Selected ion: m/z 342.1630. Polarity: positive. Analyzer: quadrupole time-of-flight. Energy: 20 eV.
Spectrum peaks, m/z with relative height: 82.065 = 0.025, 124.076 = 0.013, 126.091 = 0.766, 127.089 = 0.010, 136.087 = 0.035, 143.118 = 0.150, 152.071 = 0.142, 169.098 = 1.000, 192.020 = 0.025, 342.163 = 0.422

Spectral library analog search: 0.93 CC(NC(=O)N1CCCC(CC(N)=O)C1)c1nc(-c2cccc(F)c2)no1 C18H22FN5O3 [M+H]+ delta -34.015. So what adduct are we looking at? [M+H]+. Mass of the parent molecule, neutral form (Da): 341.1551. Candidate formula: C16H21F2N3O3. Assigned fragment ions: 169.098 C8H13N2O2+, 152.071 C8H10NO2+, 143.118 C7H15N2O+, 136.087 C7H10N3+, 126.091 C7H12NO+. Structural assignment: NC(=O)CC1CCN(C(=O)NCCOc2ccc(F)cc2F)CC1.
